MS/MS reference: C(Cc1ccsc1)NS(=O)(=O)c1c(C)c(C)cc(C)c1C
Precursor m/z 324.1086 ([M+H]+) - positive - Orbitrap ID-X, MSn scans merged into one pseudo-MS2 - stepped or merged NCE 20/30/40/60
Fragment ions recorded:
{"mzs": [133.101, 111.026, 151.112, 105.070, 91.054, 121.065, 136.088, 67.054, 77.039, 117.070, 115.054, 79.054, 44.979, 95.049, 103.054, 118.077, 65.039, 81.033],
 "intensities": [100, 39, 37, 30, 22, 20, 17, 13, 12, 11, 9, 8, 8, 7, 6, 6, 6, 5]}
